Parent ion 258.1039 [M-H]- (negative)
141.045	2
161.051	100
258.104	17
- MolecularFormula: C14H14FN3O
- What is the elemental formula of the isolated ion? C14H13FN3O-
- What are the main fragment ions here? 161.051 C9H6FN2-
- Which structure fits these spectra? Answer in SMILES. O=C(NCC1CC1)c1cc(-c2ccn[nH]2)ccc1F
- Instrument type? Orbitrap ID-X
- Collision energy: NCE 20
